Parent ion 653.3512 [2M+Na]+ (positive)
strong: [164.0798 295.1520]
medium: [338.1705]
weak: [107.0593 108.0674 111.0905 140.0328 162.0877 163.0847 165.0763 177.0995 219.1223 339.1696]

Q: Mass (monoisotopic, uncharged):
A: 315.1808
Q: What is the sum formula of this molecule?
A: C15H21N7O
Q: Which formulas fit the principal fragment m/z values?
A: 338.1705 C15H21N7NaO+, 164.0798 C6H11N3NaO+
Q: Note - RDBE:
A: 9
Q: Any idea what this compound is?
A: 1-[(3S)-3-aminopyrrolidin-1-yl]-2-[(1-phenyl-1H-1,2,3,4-tetrazol-5-yl)amino]butan-1-one
Q: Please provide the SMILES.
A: C1C(N)CCN1C(=O)C(CC)Nc1nnnn1-c1ccccc1
Q: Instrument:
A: Bruker timsTOF Pro 2
Q: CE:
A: 60 eV
Q: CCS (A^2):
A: 250.8
